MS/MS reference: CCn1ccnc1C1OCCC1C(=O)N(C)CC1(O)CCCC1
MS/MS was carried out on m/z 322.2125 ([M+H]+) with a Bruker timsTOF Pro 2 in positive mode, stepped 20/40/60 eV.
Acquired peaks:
strong (>30%): 193.098 [C10H13N2O2+] 208.134 [C12H18NO2+] 211.109 304.203 [C17H26N3O2+] 322.214 [C17H28N3O3+]
medium (5-30%): 97.031 110.097 [C7H12N+] 112.113 [C7H14N+] 119.061 [C7H7N2+] 121.077 [C7H9N2+] 123.056 [C6H7N2O+] 125.072 [C6H9N2O+] 149.108 [C9H13N2+] 163.087 [C9H11N2O+] 167.119 [C9H15N2O+] 175.088 [C10H11N2O+]
CCS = 174.3
